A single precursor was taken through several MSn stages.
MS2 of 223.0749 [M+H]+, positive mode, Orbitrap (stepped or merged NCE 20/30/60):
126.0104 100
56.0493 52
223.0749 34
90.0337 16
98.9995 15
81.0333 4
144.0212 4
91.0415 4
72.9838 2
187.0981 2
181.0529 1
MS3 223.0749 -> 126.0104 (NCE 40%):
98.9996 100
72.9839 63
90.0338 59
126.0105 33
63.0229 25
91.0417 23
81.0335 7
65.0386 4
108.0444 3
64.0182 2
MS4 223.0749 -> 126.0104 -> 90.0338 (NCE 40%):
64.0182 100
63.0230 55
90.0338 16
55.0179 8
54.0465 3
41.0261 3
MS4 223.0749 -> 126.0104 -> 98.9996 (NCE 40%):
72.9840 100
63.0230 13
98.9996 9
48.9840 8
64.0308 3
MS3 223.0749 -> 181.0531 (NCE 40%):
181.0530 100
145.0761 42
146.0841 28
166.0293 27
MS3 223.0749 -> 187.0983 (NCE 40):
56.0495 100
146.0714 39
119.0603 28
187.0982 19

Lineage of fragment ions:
C10H12ClN4+ -(C4H7N3)-> C6H5ClN+ -(ClH)-> C6H4N+
C10H12ClN4+ -(C4H7N3)-> C6H5ClN+ -(CHN)-> C5H4Cl+
C10H12ClN4+ -(CH2N2)-> C9H10ClN2+
C10H12ClN4+ -(ClH)-> C10H11N4+
Q: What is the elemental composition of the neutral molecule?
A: C10H11ClN4
Q: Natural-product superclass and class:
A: Alkaloids; Nicotinic acid alkaloids; Pyridine alkaloids
Q: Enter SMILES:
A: CC(=NC#N)N(C)Cc1ccc(Cl)nc1
Q: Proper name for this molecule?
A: Acetamiprid
